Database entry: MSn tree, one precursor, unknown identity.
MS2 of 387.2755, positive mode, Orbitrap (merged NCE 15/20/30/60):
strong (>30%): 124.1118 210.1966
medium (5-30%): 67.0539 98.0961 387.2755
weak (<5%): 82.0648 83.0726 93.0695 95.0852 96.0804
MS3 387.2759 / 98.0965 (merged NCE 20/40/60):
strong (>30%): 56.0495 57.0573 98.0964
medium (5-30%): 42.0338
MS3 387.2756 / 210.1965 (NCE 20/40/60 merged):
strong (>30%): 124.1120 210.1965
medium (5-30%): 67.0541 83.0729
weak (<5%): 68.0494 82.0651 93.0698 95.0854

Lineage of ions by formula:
C22H35N4O2+, minus C16H23N3O2 gives C6H12N+
C22H35N4O2+, minus C10H11NO2 gives C12H24N3+
In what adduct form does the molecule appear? [M+H]+
Elemental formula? C22H34N4O2
Structure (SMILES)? COc1cccc(CCNC(=O)N2CCN(C3CC4CCC(C3)N4C)CC2)c1
Can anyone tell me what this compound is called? N-[2-(3-methoxyphenyl)ethyl]-4-{8-methyl-8-azabicyclo[3.2.1]octan-3-yl}piperazine-1-carboxamide
